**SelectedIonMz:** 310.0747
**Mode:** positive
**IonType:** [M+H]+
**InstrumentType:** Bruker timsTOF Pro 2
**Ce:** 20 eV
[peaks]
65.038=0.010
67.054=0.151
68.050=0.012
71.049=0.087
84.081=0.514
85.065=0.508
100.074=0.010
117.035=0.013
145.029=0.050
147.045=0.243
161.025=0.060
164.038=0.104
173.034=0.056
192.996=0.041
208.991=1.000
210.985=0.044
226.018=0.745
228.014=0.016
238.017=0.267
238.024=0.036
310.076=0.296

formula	C14H15NO5S
smiles	O=c1ccc2cc(S(=O)(=O)NCC3CCCO3)ccc2o1
